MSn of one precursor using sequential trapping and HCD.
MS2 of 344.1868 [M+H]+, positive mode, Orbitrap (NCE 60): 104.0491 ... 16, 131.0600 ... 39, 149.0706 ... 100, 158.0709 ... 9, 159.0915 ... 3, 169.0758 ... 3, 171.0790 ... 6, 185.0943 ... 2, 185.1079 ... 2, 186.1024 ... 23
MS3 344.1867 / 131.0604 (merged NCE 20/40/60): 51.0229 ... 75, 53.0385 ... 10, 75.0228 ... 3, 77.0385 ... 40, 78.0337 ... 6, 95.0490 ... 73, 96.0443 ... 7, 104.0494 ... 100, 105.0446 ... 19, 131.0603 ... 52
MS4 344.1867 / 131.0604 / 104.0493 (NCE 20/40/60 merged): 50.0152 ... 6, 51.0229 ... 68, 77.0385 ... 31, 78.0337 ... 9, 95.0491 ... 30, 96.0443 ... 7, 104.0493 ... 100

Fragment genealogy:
C21H22N5+, minus C13H15N3 gives C8H7N2+, minus CHN gives C7H6N+
Q: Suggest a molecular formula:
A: C21H21N5
Q: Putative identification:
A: 2-[3-(2-cyclopropyl-1H-1,3-benzodiazol-1-yl)azetidin-1-yl]-4,6-dimethylpyridine-3-carbonitrile
Q: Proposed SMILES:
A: Cc1cc(C)c(C#N)c(N2CC(n3c(C4CC4)nc4ccccc43)C2)n1
